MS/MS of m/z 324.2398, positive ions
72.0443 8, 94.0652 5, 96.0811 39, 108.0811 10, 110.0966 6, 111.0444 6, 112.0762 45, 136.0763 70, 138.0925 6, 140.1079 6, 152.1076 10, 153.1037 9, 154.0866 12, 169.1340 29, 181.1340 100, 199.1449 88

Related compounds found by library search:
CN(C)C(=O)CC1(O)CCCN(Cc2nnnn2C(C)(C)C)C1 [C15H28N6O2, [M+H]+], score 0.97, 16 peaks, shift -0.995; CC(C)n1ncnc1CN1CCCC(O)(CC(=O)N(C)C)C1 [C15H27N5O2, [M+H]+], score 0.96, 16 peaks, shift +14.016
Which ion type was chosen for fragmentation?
[M+H]+
Enter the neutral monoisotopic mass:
323.2321
Which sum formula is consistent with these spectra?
C16H29N5O2
Assign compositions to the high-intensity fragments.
199.1449 C10H19N2O2+, 181.1340 C10H17N2O+, 169.1340 C9H17N2O+, 154.0866 C8H12NO2+, 136.0763 C8H10NO+, 112.0762 C6H10NO+, 108.0811 C7H10N+, 96.0811 C6H10N+
Give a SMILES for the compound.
CCCn1c(C)nnc1CN1CCCC(O)(CC(=O)N(C)C)C1
Instrument:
Bruker timsTOF Pro 2
CE:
40 eV
CCS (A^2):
179.3
